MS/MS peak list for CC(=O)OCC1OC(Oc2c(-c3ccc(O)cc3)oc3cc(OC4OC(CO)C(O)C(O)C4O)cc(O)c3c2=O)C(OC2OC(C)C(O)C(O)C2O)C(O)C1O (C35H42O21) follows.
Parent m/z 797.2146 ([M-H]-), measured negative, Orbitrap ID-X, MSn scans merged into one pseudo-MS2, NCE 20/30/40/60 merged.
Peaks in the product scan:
183.0447:14 185.0241:10 227.0342:42 255.0287:84[C14H7O5-] 283.0234:100[C15H7O6-] 284.0312:89[C15H8O6-] 285.0390:18[C15H9O6-] 446.0837:15[C21H18O11-]
